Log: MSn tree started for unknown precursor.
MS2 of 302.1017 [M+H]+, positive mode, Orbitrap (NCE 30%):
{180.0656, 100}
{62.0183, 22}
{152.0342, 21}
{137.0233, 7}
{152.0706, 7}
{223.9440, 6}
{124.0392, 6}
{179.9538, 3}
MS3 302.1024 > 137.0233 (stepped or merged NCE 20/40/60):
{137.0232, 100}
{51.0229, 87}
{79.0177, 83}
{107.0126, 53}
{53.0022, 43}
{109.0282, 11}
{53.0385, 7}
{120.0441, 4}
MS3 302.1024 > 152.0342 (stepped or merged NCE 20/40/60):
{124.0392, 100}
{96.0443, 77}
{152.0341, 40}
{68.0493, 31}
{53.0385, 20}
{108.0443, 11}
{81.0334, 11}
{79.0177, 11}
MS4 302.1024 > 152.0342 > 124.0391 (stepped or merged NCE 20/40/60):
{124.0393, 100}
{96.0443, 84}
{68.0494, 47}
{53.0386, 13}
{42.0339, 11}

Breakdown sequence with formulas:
C16H16NO5+ -(C9H11NO2)-> C7H5O3+
C16H16NO5+ -(C9H10O2)-> C7H6NO3+ -(CO)-> C6H6NO2+
{"formula": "C16H15NO5", "smiles": "CCOC(=O)c1ccc(Oc2ccc3c(c2)OCO3)c(N)c1"}
